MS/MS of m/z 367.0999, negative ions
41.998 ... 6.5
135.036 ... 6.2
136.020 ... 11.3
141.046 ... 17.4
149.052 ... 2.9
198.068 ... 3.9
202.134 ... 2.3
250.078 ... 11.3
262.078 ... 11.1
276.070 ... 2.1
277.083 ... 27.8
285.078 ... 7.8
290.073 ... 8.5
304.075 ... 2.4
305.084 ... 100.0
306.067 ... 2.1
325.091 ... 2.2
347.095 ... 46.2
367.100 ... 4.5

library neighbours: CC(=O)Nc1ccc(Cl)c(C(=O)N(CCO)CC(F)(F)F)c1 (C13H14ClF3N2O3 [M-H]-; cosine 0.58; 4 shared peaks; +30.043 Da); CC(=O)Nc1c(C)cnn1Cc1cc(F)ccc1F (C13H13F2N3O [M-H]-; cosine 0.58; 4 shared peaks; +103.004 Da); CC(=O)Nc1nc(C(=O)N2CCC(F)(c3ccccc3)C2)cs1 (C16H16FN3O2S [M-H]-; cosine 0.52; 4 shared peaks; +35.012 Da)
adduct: [M-H]-
formula: C19H14F2N4O2
fragments: 347.095 C19H12FN4O2-; 305.084 C17H10FN4O-; 141.046 C9H5N2-; 136.020 C7H3FNO-; 41.998 CNO-
smiles: Cc1nnc(-c2cc3ccccc3n2CC(=O)Nc2ccc(F)cc2F)o1
instrument: Orbitrap ID-X
collision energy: NCE 30
